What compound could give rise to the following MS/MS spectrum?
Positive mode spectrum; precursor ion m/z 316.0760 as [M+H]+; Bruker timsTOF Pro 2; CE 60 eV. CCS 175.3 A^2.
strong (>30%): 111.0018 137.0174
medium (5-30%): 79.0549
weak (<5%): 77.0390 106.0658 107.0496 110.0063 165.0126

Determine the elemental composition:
C15H13N3O3S
Give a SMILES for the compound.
O=C(Cc1cn2ccsc2n1)NC(C(=O)O)c1ccccc1
